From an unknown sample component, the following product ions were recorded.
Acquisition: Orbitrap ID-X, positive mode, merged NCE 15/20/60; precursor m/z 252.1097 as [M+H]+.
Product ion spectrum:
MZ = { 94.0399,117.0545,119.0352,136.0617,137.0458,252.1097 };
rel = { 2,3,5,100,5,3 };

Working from [M+H]+: M = 252.1097 - 1.0073 = 251.1024 Da.
The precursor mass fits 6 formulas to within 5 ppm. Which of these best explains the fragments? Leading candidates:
C7H14FN5O4 -2.2 ppm, 2%
C10H13N5O3 +2.3 ppm, 100%
C8H15F2N5S +3.2 ppm, 2%
C10H21NO2S2 +4.2 ppm, 4%
Note: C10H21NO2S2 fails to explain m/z 136.0617, but C10H13N5O3 accounts for it as C5H6N5+.
Fragment-based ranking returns C10H13N5O3; error = +2.3 ppm, RDBE = 7.
Annotated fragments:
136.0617 C5H6N5+, loss of C5H8O3; protonated adenine
119.0352 C5H3N4+, loss of C5H11NO3
Biosynthetic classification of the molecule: Carbohydrates; Nucleosides; Purine nucleos(t)ides
Occurs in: Homo sapiens, Escherichia coli and others
Pretty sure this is 2'-deoxyadenosine, C10H13N5O3, SMILES Nc1ncnc2c1ncn2C1CC(O)C(CO)O1.
